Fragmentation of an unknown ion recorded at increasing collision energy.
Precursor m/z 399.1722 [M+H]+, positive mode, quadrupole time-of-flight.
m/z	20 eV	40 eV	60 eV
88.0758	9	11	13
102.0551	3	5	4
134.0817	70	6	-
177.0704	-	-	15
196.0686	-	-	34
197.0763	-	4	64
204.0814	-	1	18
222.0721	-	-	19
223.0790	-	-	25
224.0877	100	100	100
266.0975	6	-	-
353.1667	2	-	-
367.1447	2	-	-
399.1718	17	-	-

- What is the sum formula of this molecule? C22H23FN2O4
- Top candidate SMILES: O=C(CCc1c(-c2ccc(F)cc2)[nH]c2ccccc12)NC(C)(COC)C(=O)O
